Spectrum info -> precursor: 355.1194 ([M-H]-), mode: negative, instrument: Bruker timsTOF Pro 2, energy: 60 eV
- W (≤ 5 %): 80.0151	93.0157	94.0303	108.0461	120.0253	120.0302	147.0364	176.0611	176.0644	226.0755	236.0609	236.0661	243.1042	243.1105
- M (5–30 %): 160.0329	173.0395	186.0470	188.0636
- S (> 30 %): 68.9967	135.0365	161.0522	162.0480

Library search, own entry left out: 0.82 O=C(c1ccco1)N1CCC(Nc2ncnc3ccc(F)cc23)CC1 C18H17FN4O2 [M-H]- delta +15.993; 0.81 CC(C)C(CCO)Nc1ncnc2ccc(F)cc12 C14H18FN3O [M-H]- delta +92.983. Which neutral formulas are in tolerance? C11H22F2N6OS2 (+0.6 ppm), C16H16F4N4O (+1.8 ppm), C10H18F2N6O6 (+3.1 ppm), C19H21N2O3P (-6.5 ppm); 87 CHNOPSFCl formulas within 10 ppm. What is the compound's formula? C16H16F4N4O. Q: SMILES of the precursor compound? O=C(C)N1CC(Nc2ncnc3ccc(F)cc23)CCC1C(F)(F)F.
